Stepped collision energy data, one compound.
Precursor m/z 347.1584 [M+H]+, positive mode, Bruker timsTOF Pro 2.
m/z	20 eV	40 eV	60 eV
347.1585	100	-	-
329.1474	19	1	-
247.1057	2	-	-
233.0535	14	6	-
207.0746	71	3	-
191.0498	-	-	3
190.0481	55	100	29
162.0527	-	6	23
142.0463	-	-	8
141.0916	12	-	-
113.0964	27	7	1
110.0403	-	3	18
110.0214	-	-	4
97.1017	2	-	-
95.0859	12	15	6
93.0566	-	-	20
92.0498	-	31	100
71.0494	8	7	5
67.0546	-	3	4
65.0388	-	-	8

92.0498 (C6H6N+) becomes the base peak at high energy, while 347.1585 (C16H22F3N2O3+) holds that role at low energy.
Q: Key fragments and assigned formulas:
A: 329.1474 C16H20F3N2O2+; 233.0535 C9H8F3N2O2+; 207.0746 C8H10F3N2O+; 190.0481 C8H7F3NO+; 162.0527 C7H7F3N+; 141.0916 C8H13O2+; 113.0964 C7H13O+; 95.0859 C7H11+
Q: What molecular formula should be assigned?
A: C16H21F3N2O3
Q: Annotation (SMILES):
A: CCC1OCCCC1C(=O)NCc1cccnc1OCC(F)(F)F
